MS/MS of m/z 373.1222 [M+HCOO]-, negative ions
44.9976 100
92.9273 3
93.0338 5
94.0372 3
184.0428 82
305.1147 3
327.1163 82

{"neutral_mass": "328.1245", "candidate_formulas": "C18H20N2O2S (-1.7 ppm), C19H21O3P (+3.6 ppm), C14H23ClF2O4 (-4.0 ppm), C12H26Cl2N4S (-4.7 ppm), C9H19F2N6O3P (+4.8 ppm); 28 CHNOPSFCl formulas within 5 ppm", "formula": "C18H20N2O2S", "fragments": "327.1163 C18H19N2O2S-; 184.0428 C8H10NO2S-", "smiles": "Cc1ccc(S(=O)(=O)N(C)CCc2c[nH]c3ccccc23)cc1", "instrument": "Orbitrap ID-X", "collision_energy": "NCE 20"}
